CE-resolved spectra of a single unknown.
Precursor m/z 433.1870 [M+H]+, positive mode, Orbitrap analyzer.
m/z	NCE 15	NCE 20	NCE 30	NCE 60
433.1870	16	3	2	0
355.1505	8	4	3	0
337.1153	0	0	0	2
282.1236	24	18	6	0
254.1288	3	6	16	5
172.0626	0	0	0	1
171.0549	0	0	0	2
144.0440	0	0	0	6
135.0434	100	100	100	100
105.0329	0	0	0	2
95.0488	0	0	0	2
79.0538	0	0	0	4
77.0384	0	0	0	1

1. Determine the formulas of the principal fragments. 282.1236 C16H16N3O2+, 254.1288 C15H16N3O+, 135.0434 C8H7O2+
2. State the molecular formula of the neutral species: C24H24N4O4
3. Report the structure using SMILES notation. CC(C)Cc1nnc(-c2cc3ccccc3n2CC(=O)NCc2ccc3c(c2)OCO3)o1
